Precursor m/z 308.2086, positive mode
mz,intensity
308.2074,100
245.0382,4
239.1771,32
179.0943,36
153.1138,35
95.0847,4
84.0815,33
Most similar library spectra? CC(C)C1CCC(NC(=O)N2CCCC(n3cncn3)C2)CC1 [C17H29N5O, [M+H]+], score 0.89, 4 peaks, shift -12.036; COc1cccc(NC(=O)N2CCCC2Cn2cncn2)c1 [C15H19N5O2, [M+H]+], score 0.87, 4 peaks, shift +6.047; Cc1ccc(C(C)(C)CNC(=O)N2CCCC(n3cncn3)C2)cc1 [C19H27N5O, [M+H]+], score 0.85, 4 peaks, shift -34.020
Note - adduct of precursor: [M+H]+
Neutral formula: C15H25N5O2
Degree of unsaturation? 6
Connectivity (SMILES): CC1(C)CCC(CNC(=O)N2CCCC(n3cncn3)C2)O1
Molecule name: N-[(5,5-dimethyloxolan-2-yl)methyl]-3-(1H-1,2,4-triazol-1-yl)piperidine-1-carboxamide
Which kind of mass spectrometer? Bruker timsTOF Pro 2
Collision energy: 20/40/60 eV combined
Collision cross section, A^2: 167.4
